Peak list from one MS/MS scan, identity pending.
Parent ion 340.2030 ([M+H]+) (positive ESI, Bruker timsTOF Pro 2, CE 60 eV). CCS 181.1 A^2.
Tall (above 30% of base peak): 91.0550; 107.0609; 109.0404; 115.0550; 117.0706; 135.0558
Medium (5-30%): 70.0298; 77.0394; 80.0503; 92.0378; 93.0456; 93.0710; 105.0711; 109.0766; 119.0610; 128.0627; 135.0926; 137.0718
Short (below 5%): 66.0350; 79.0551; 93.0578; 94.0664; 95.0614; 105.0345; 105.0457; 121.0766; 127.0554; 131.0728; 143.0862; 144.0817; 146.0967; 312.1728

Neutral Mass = 339.1947
Fragments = 135.0558 C7H7N2O+, 128.0627 C10H8+, 117.0706 C9H9+, 115.0550 C9H7+, 109.0404 C5H5N2O+, 107.0609 C6H7N2+, 91.0550 C7H7+, 70.0298 C3H4NO+
Formula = C20H25N3O2
Rdbe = 10
Smiles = Cn1ncc(C2CCC2)c1C(=O)N1CCOC(C)(c2ccccc2)C1
